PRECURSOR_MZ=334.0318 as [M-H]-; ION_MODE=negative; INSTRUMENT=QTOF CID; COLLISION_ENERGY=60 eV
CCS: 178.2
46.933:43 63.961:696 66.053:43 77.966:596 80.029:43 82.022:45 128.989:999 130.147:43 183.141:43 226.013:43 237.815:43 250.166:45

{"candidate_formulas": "C9H14ClN7OS2 (+0.3 ppm), C13H15ClFNO4S (-1.1 ppm), C9H17Cl2FN3O3P (+6.6 ppm), C16H11ClFNO4 (+9.0 ppm), C9H19ClNO6PS (+9.4 ppm); 97 CHNOPSFCl formulas within 10 ppm", "formula": "C13H15ClFNO4S", "fragments": "128.989 C6H3ClF-; 77.966 NO2S-; 63.961 O2S-", "smiles": "CC1CC(C(=O)O)CCN1S(=O)(=O)c1cccc(Cl)c1F"}
